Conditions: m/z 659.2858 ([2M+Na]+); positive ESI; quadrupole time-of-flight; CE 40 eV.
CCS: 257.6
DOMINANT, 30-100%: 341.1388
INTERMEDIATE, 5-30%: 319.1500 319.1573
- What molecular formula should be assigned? C19H18N4O
